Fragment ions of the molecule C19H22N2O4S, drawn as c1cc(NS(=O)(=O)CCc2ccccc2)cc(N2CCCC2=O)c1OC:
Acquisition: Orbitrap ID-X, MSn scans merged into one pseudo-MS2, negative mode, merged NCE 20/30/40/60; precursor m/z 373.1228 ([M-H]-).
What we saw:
m/z | 41.9984 | 94.0298 | 121.0408 | 122.0486 | 134.0486 | 190.0744 | 205.0973 | 373.1217
int | 115 | 56 | 102 | 67 | 65 | 999 | 274 | 52
